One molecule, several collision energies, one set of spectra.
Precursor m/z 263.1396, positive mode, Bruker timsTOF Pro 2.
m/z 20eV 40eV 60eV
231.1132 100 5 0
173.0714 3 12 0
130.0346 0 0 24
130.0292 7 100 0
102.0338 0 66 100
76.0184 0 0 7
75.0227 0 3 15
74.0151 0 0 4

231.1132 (C13H15N2O2+) rules the low-energy spectrum, and 102.0338 (C7H4N+) rules the high-energy one.
Q: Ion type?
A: [M+H]+
Q: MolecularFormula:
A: C14H18N2O3
Q: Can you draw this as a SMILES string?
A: COCCN(CCOC)C(=O)c1cccc(C#N)c1
Q: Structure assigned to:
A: 3-cyano-N,N-bis(2-methoxyethyl)benzamide
